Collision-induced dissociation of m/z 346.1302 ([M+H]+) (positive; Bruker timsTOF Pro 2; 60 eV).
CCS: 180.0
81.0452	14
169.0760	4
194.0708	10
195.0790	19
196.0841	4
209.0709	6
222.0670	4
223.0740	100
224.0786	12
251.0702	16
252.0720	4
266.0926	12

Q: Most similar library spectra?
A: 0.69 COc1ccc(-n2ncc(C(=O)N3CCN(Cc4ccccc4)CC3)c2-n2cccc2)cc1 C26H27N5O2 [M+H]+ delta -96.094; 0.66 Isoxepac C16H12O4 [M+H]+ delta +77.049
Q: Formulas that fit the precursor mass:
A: C19H15N5O2 (+1.0 ppm), C9H21F2N7OS2 (+3.5 ppm), C13H25F2NO3S2 (-4.3 ppm), C10H23N3O8S (+6.8 ppm), C13H20ClN5O4 (+7.4 ppm); 65 CHNOPSFCl formulas within 10 ppm
Q: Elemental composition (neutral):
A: C19H15N5O2
Q: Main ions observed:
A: 266.0926 C15H12N3O2+; 251.0702 C14H9N3O2+; 222.0670 C13H8N3O+; 209.0709 C13H9N2O+; 194.0708 C12H8N3+; 81.0452 C4H5N2+
Q: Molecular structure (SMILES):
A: COc1ccc(-n2c(NC(=O)c3ccncn3)nc3ccccc32)cc1
